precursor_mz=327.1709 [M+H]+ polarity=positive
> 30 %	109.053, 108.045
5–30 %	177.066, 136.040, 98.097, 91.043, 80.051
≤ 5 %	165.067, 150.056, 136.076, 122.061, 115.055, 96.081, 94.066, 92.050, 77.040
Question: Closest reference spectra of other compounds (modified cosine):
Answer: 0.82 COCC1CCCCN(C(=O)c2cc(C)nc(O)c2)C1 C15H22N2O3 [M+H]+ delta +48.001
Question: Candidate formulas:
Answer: C19H22N2O3 (+1.8 ppm), C12H19FN8O2 (+6.5 ppm), C14H28FO5P (-6.8 ppm); 38 CHNOPSFCl formulas within 10 ppm
Question: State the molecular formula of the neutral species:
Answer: C19H22N2O3
Question: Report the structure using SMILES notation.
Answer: Cc1cc(C(=O)N2CCCC(COc3ccccc3)C2)cc(O)n1
Question: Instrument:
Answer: Bruker timsTOF Pro 2
Question: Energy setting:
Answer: 60 eV
Question: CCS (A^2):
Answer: 175.7
